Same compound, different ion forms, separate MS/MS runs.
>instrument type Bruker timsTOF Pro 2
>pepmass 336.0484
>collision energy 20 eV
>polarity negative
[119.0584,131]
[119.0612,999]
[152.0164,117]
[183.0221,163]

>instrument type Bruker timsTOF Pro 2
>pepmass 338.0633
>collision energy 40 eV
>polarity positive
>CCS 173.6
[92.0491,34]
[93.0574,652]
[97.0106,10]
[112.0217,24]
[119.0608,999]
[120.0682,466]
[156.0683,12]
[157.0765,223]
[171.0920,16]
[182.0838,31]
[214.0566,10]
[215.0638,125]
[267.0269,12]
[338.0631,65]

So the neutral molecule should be 337.0557 from 336.0484 as [M-H]-, 337.0560 from 338.0633 as [M+H]+.
Q: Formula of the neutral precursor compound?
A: C14H15N3O3S2
Q: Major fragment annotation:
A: from the [M-H]- precursor, 183.0221 C7H7N2O2S-, 152.0164 C7H6NOS-, 119.0612 C7H7N2-
Q: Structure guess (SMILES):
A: CC(=O)NCc1ccc(S(=O)(=O)N2CCc3cnccc32)s1
